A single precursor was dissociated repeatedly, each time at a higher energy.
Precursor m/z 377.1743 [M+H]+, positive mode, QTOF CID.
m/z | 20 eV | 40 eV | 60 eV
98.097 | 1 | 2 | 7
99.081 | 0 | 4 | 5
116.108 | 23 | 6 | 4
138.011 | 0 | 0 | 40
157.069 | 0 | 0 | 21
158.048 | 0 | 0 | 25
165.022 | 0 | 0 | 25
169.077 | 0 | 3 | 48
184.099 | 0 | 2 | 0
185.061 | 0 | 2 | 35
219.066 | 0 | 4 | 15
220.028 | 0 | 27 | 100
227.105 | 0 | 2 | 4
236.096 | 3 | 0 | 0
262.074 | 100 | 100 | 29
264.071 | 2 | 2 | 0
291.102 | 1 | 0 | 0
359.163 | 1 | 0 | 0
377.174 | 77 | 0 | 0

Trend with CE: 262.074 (C13H13ClN3O+) dominant early, 220.028 (C10H7ClN3O+) dominant late.
Fragments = 262.074 C13H13ClN3O+; 220.028 C10H7ClN3O+; 169.077 C11H9N2+; 116.108 C6H14NO+
Formula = C19H25ClN4O2
Smiles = CC(C)c1c(NC(=O)N2CCCC2(C)CO)cnn1-c1ccccc1Cl
